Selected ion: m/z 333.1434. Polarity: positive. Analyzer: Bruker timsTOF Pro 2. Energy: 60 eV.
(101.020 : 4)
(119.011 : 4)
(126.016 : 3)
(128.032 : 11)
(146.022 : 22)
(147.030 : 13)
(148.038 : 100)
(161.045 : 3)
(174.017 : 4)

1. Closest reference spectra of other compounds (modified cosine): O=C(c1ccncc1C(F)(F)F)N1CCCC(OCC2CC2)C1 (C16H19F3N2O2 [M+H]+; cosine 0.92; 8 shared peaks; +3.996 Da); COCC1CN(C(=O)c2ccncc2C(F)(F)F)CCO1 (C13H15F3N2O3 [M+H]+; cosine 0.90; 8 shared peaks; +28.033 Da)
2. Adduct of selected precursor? [M+H]+
3. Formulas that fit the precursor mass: C10H17FN8O4 (+1.3 ppm), C15H19F3N2O3 (+4.1 ppm), C19H22FO2P (+6.0 ppm), C12H20N4O7 (+8.8 ppm); 61 CHNOPSFCl formulas within 10 ppm
4. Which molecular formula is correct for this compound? C15H19F3N2O3
5. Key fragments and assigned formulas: 174.017 C7H3F3NO+; 148.038 C6H5F3N+; 147.030 C6H4F3N+; 146.022 C6H3F3N+
6. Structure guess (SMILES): COCC1CN(C(=O)c2ccncc2C(F)(F)F)CC(C)(C)O1
